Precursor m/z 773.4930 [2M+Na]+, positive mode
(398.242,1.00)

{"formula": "C21H33N3O3", "fragments": "398.242 C21H33N3NaO3+", "instrument": "Bruker timsTOF Pro 2", "collision_energy": "60 eV", "ccs": "274.6"}
